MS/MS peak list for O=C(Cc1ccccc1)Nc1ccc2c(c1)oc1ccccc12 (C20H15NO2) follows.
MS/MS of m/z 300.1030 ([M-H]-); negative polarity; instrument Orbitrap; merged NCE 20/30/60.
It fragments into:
Abundant (30-100%) | 300.1030 [C20H14NO2-], 91.0548 [C7H7-]
Less abundant (5-30%) | 182.0605 [C12H8NO-], 111.0248
Low abundance (0-5%) | 117.0340 [C8H5O-]
